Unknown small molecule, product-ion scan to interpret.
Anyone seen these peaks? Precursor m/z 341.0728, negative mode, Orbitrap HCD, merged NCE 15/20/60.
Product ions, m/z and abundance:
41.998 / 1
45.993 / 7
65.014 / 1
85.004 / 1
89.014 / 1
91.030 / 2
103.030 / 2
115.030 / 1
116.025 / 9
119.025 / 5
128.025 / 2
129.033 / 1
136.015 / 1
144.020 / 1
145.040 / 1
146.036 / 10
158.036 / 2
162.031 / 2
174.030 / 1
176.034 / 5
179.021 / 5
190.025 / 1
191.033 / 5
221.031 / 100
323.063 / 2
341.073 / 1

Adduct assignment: [M-H]-
What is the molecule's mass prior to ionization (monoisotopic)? 342.0812
For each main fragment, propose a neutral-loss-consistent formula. 221.031 C8H5N4O4-; 179.021 C6H3N4O3-; 146.036 C7H4N3O-; 116.025 C6H2N3-; 45.993 NO2-
Peak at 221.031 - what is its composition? C8H5N4O4-
Give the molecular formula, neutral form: C12H14N4O8
Calc. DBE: 8
Which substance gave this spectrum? 2-NBDG
Resolved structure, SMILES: O=CC(Nc1ccc([N+](=O)[O-])c2nonc12)C(O)C(O)C(O)CO
